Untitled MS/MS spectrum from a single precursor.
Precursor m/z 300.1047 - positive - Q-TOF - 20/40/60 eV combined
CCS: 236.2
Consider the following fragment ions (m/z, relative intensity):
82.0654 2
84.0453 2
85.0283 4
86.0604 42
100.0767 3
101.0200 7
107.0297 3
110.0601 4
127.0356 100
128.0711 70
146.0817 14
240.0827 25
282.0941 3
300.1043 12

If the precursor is [M+H]+, then M = 300.1047 - 1.0073 = 299.0974 Da.
We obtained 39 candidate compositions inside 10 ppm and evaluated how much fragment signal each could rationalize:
C9H21N3O4S2 +0.3 ppm, 95%
C14H15F2NO4 +1.7 ppm, 100%
C8H16F2N5O3P +5.2 ppm, 99%
C7H12F3N7O3 +6.9 ppm, 99%
C9H18FN3O5S +7.7 ppm, 96%
Assigned: C14H15F2NO4; ppm error +1.7; rings + double bonds 7.
MS2 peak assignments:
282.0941 C14H14F2NO3+, loss of water (H2O)
240.0827 C12H12F2NO2+, loss of acetic acid (C2H4O2)
146.0817 C6H12NO3+, loss of C8H4F2O
128.0711 C6H10NO2+, loss of C8H6F2O2
127.0356 C7H5F2+, loss of C7H11NO4
110.0601 C6H8NO+, loss of C8H8F2O3
100.0767 C5H10NO+, loss of C9H6F2O3; methylene-morpholinium
86.0604 C4H8NO+, loss of C10H8F2O3
85.0283 C4H5O2+, loss of C10H11F2NO2
Substructures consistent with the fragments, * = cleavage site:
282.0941 *C(=O)CC1CN(C(=O)Cc2cccc(F)c2F)CCO1
240.0827 *C1CN(C(=O)Cc2cccc(F)c2F)CCO1
146.0817 *N1CCOC(CC(=O)O)C1
127.0356 *Cc1cccc(F)c1F
The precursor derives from 2-{4-[2-(2,3-difluorophenyl)acetyl]morpholin-2-yl}acetic acid (C14H15F2NO4), SMILES O=C(O)CC1CN(C(=O)Cc2cccc(F)c2F)CCO1.
